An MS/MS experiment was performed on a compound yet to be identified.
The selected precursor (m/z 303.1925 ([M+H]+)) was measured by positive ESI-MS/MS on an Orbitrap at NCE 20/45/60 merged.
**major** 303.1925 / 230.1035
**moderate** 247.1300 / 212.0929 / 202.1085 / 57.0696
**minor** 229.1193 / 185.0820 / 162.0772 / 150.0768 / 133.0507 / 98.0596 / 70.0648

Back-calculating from [M+H]+, 303.1925 - 1.0073 yields a neutral mass of 302.1852 Da.
Considering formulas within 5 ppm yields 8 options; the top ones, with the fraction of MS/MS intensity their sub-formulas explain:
C15H30N2S2 +0.6 ppm, 69%
C15H22N6O -0.9 ppm, 83%
C17H25F3O -1.7 ppm, 27%
C7H24ClFN10 -1.9 ppm, 67%
C10H22F4N6 +3.4 ppm, 29%
Unlike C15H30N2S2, C15H22N6O can explain m/z 202.1085, namely as C10H12N5+.
Scoring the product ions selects C15H22N6O (mass error -0.9 ppm, RDBE 8).
Fragment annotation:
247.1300 C11H15N6O+, loss of butene (C4H8)
230.1035 C11H12N5O+, loss of C4H11N
212.0929 C11H10N5+, loss of C4H13NO
202.1085 C10H12N5+, loss of C5H11NO
57.0696 C4H9+, loss of C11H14N6O; butyl cation
Compound: Cn1ncc2c(N3CCC(C(=O)NC(C)(C)C)C3)ncnc21; Formula: C15H22N6O
